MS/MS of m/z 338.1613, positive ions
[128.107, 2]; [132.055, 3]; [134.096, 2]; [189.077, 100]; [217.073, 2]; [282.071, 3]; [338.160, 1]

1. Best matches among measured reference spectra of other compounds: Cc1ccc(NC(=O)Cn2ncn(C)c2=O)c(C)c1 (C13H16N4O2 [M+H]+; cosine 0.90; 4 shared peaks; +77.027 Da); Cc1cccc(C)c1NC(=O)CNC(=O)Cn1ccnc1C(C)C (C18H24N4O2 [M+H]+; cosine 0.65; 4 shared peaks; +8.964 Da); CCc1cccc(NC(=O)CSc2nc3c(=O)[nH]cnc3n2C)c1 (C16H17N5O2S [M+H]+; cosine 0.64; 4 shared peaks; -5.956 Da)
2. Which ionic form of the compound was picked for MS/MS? [M+H]+
3. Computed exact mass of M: 337.1539
4. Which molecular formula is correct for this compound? C18H19N5O2
5. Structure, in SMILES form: n1(CC(=O)Nc2cccc(C)c2C)nc(-c2ccccn2)n(C)c1=O
6. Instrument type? Orbitrap ID-X
7. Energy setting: NCE 30%
